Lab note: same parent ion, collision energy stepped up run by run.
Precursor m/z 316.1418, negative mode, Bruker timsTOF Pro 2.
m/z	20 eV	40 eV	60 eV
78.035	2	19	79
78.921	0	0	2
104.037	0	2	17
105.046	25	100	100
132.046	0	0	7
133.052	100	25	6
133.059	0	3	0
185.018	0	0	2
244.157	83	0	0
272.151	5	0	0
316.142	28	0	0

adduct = [M-H]-
fragments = 244.157 C13H18N5-, 133.052 C6H5N4-, 104.037 C3H6NO3-
formula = C15H19N5O3
smiles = Cn1nnc2c(C(=O)N(CC(=O)O)C3CCCCC3)ccnc21
